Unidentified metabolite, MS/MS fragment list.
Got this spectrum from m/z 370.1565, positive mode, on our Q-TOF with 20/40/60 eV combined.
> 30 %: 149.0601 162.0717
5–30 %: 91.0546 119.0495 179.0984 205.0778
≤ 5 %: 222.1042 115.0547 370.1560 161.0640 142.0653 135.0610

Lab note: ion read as [M+H]+, so M = 370.1565 - 1.0073 = 369.1492 Da.
78 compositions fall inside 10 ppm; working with C20H20FN3O3 (+1.0 ppm; RDBE 12).
Assign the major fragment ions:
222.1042 C11H13FN3O+, loss of C9H8O2
205.0778 C11H10FN2O+, loss of C9H11NO2
179.0984 C10H12FN2+, loss of C10H9NO3
162.0717 C10H9FN+, loss of C10H12N2O3
149.0601 C9H9O2+, loss of C11H12FN3O
119.0495 C8H7O+, loss of C12H14FN3O2
91.0546 C7H7+, loss of C13H14FN3O3; benzyl/tropylium
Substructure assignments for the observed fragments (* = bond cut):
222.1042 *NC(=O)NCCc1c[nH]c2ccc(F)cc12
205.0778 *C(=O)NCCc1c[nH]c2ccc(F)cc12
179.0984 *NCCc1c[nH]c2ccc(F)cc12
162.0717 *CCc1c[nH]c2ccc(F)cc12
Formula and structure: C20H20FN3O3; CC(NC(=O)NCCc1c[nH]c2ccc(F)cc12)c1ccc2c(c1)OCO2
